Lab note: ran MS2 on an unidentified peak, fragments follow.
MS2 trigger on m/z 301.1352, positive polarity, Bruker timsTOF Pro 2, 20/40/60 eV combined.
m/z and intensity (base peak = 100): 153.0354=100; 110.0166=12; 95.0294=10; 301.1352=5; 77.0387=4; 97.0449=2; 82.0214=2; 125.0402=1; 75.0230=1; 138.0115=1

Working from [M+H]+: M = 301.1352 - 1.0073 = 300.1279 Da.
10 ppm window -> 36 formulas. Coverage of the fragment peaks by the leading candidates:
C17H17FN2O2 +1.7 ppm, 100%
C14H18F2N2O3 -2.1 ppm, 100%
C15H22FO3P -3.8 ppm, 100%
C16H22ClFO2 -4.4 ppm, 100%
C12H18ClFN6 +4.6 ppm, 100%
Equally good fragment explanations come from C17H17FN2O2 and C14H18F2N2O3. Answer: C17H17FN2O2, with +1.7 ppm error and RDBE 10.
Fragment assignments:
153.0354 C8H6FO2+, loss of C9H12N2
110.0166 C6H3FO+, loss of C11H15N2O
95.0294 C6H4F+, loss of C11H14N2O2
77.0387 C6H5+, loss of C11H13FN2O2; phenyl
Our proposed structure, COc1ccc(C(=O)N(Cc2ccccn2)C2CC2)c(F)c1, matches the formula C17H17FN2O2.
